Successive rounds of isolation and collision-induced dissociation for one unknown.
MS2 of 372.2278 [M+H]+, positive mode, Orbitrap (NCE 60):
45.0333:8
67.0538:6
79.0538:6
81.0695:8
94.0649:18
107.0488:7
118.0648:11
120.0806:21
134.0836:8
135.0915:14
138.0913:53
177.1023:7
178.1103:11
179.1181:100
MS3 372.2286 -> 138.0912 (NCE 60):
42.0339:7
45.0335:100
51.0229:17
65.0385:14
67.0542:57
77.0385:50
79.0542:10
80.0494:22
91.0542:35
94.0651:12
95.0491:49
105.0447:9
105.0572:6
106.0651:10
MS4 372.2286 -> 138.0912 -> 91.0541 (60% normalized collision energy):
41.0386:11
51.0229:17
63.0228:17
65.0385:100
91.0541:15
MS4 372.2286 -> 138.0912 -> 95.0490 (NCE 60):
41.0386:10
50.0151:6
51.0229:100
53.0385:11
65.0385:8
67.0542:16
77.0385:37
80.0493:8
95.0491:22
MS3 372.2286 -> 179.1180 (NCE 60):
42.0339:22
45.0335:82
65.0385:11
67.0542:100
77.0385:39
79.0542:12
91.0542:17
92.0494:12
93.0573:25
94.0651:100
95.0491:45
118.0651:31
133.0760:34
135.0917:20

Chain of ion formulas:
C21H30N3O3+ -(C13H18N2O2)-> C8H12NO+ -(CH5NO)-> C7H7+
C21H30N3O3+ -(C13H18N2O2)-> C8H12NO+ -(C2H5N)-> C6H7O+
C21H30N3O3+ -(C11H15NO2)-> C10H15N2O+
Formula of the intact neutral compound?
C21H29N3O3
SMILES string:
Cc1nc2c(n1CCO)CCC(NC(=O)Cc1cccc(OC(C)C)c1)C2
